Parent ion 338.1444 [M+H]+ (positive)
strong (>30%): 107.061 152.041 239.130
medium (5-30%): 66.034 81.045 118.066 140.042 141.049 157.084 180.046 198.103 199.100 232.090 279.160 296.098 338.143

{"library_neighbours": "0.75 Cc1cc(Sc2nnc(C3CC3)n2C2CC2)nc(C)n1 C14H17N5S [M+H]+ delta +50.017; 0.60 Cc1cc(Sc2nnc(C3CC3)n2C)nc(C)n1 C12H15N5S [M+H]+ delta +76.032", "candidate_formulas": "C18H19N5S (+3.0 ppm), C9H23Cl2F2N7 (+3.3 ppm), C17H21ClFN3O (+4.2 ppm), C7H19ClF3N9O (+5.4 ppm); 48 CHNOPSFCl formulas within 10 ppm", "formula": "C18H19N5S", "precursor_ion": "C18H20N5S+", "fragments": "232.090 C12H14N3S+, 198.103 C12H12N3+, 107.061 C6H7N2+", "rdbe": "12", "groups": "benzene ring, pyrimidine", "smiles": "C=CCn1c(Sc2cc(C)nc(C)n2)nnc1-c1ccc(C)cc1", "name": "2,4-dimethyl-6-{[5-(4-methylphenyl)-4-(prop-2-en-1-yl)-4H-1,2,4-triazol-3-yl]sulfanyl}pyrimidine", "instrument": "Bruker timsTOF Pro 2", "collision_energy": "40 eV", "ccs": "183.4"}
